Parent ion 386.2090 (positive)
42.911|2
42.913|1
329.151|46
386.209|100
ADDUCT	[M+H]+
CANDIDATE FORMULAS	C22H23N7 (+0.6 ppm), C15H29F2N3O6 (-1.9 ppm), C21H33ClFNS (+2.8 ppm); 30 CHNOPSFCl formulas within 5 ppm
FORMULA	C22H23N7
FRAGMENTS	329.151 C19H17N6+
NAME	6-(4-methylpiperazin-1-yl)-N,1-diphenyl-1H-pyrazolo[3,4-d]pyrimidin-4-amine
SMILES	CN1CCN(c2nc(Nc3ccccc3)c3cnn(-c4ccccc4)c3n2)CC1
INSTRUMENT	Orbitrap ID-X
COLLISION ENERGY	NCE 20%
